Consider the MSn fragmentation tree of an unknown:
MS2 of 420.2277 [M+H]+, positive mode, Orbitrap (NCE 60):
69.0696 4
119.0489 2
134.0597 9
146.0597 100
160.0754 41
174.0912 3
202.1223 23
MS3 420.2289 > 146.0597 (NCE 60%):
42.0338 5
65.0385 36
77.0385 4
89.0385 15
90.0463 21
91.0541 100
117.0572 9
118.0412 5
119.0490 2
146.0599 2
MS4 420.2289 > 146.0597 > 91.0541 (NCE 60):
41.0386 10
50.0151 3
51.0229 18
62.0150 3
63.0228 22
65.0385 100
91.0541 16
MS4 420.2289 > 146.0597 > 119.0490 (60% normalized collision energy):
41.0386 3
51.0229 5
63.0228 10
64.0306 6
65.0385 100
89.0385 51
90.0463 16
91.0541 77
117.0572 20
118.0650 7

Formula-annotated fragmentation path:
C25H30N3O3+ -(C16H22N2O2)-> C9H8NO+ -(C2HNO)-> C7H7+
C25H30N3O3+ -(C16H22N2O2)-> C9H8NO+ -(CHN)-> C8H7O+
Chemical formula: C25H29N3O3
Assigned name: EiM08-27871
Give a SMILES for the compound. C(Cc1c[nH]c2ccc(OC)cc12)NC(=O)C(CC(C)C)N1Cc2ccccc2C1=O
